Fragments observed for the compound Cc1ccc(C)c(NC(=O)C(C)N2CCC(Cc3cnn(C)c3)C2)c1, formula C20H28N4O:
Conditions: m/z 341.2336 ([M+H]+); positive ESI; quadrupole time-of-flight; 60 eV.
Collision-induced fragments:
         m/e       Height
=========================
      91.055         0.03
      93.058         0.07
      94.066         0.14
      95.061         1.00
      96.082         0.04
     108.081         0.09
     119.061         0.03
     120.069         0.05
     121.077         0.06
     133.077         0.15
     135.093         0.70
     147.092         0.04
     149.108         0.09
     192.150         0.21
Collision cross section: 183.4
